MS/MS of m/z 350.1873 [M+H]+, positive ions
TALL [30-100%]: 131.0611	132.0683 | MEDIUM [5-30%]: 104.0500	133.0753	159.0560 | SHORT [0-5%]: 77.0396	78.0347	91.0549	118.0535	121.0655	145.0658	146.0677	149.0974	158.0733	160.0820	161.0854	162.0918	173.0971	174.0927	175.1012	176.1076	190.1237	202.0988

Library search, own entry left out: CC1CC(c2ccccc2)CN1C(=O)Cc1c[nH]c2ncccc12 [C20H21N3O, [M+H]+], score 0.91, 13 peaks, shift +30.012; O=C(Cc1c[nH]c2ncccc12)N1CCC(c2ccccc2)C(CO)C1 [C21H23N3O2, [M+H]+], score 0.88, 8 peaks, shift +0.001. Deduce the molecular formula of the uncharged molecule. C21H23N3O2. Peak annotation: 190.1237 C12H16NO+, 159.0560 C9H7N2O+, 131.0611 C8H7N2+. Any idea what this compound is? 1-(6-methoxy-1,3-dimethyl-1,2,3,4-tetrahydroisoquinolin-2-yl)-2-{1H-pyrrolo[2,3-b]pyridin-3-yl}ethan-1-one. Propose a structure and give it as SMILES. COc1ccc2c(c1)CC(C)N(C(=O)Cc1c[nH]c3ncccc13)C2C. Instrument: Bruker timsTOF Pro 2. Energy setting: 60 eV. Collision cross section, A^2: 194.2.
